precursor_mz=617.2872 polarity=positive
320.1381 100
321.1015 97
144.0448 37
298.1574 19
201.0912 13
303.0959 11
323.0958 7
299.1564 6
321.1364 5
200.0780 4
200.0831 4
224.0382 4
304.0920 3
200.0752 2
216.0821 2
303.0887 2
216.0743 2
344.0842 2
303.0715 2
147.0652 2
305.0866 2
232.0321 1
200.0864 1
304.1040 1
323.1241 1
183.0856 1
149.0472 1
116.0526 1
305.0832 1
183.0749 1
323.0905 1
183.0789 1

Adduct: [2M+Na]+
Neutral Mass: 297.1477
Formula: C17H19N3O2
Fragments: 320.1381 C17H19N3NaO2+, 200.0831 C11H10N3O+, 144.0448 C9H6NO+
Rdbe: 10
Smiles: O=C1CCC(NC(=O)c2ccc3cc[nH]c3c2)C2(CCC2)N1
Instrument: Bruker timsTOF Pro 2
Collision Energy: stepped 20/40/60 eV
Ccs: 237.2
